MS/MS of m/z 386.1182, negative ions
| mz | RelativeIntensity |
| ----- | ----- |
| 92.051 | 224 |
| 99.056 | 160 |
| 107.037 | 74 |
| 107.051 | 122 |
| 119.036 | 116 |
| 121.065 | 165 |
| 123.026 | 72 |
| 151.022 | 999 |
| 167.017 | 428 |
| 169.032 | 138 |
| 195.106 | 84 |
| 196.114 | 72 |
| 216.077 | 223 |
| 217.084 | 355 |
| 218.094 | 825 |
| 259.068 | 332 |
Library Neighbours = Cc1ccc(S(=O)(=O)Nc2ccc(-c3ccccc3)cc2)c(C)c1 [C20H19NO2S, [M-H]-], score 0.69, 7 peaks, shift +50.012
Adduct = [M-H]-
Formula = C19H21N3O4S
Groups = amide, lactam, aniline nitrogen, sulfonamide, benzene ring, piperazine
Smiles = Cc1ccc(C)c(S(=O)(=O)Nc2ccc(C(=O)N3CCNC(=O)C3)cc2)c1
Name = 2,5-dimethyl-N-[4-(3-oxopiperazine-1-carbonyl)phenyl]benzene-1-sulfonamide
Instrument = Bruker timsTOF Pro 2
Collision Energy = 60 eV
Ccs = 196.3
